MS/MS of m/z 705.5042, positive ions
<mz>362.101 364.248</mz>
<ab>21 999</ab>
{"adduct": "[2M+Na]+", "neutral_mass": "341.2579", "formula": "C20H31N5", "instrument": "Bruker timsTOF Pro 2", "collision_energy": "40 eV", "ccs": "267.6"}
